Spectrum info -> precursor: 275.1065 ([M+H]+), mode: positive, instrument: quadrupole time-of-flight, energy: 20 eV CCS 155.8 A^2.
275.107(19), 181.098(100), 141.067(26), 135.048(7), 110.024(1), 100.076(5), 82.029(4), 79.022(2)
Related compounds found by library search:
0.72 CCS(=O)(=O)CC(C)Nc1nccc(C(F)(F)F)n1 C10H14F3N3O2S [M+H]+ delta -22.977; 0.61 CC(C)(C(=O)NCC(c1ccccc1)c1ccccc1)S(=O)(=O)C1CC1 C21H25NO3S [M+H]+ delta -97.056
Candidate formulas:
C11H18N2O4S (+1.8 ppm), C6H13F3N6O3 (-3.3 ppm), C9H15FN6OS (-7.2 ppm); 37 CHNOPSFCl formulas within 10 ppm
State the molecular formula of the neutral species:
C11H18N2O4S
Fragment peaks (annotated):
181.098 C9H13N2O2+; 141.067 C6H9N2O2+; 135.048 C5H11O2S+
Structure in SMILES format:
CCS(=O)(=O)CC(C)N(C)C(=O)c1cc(C)no1
Common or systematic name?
N-[1-(ethanesulfonyl)propan-2-yl]-N,3-dimethyl-1,2-oxazole-5-carboxamide
